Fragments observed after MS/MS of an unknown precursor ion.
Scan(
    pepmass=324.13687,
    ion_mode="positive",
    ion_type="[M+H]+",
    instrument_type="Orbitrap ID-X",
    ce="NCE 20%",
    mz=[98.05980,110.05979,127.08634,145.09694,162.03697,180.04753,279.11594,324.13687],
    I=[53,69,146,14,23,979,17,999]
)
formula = C15H21N3O3S
groups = amide; alcohol; piperidine; thiazole
smiles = O=C(N)C1(O)CCN(C(=O)c2scnc2C2CCCC2)CC1
